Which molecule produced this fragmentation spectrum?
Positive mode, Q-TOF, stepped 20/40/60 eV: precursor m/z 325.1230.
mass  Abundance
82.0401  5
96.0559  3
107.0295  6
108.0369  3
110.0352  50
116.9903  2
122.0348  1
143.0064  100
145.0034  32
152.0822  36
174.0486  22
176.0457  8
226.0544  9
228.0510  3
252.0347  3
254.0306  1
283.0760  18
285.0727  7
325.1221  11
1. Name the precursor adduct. [M+H]+
2. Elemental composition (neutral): C15H18ClFN4O
3. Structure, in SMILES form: CC(C)n1nccc1NC(=O)N(C)Cc1c(F)cccc1Cl
